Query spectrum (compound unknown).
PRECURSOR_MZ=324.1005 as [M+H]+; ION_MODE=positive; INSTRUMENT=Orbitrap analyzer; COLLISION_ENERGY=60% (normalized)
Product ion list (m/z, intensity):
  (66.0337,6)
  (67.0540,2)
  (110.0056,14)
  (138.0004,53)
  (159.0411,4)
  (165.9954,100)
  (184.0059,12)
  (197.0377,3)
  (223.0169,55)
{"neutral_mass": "323.0940", "precursor_ion": "C14H18N3O4S+", "formula": "C14H17N3O4S", "groups": "amide, thiophene, pyrimidine", "smiles": "Cn1c(=O)c2cc(C(=O)NCC3CCCO3)sc2n(C)c1=O"}
